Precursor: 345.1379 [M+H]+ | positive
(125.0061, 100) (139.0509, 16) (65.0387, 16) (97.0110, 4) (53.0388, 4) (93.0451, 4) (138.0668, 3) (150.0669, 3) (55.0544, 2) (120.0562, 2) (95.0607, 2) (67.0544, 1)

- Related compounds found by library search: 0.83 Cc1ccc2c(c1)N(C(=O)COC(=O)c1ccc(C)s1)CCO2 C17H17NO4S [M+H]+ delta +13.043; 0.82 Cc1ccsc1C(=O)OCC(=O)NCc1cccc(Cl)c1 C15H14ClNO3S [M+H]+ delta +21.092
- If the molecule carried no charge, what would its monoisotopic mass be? 344.1307
- Determine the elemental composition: C17H20N4O2S
- Peak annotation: 125.0061 C6H5OS+, 97.0110 C5H5S+, 65.0387 C5H5+
- Write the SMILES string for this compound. Cc1ccc(C(=O)NC(C)C2CN(C(=O)c3ccc(C)s3)C2)nn1
- Instrument: Orbitrap ID-X
- CE: NCE 60%
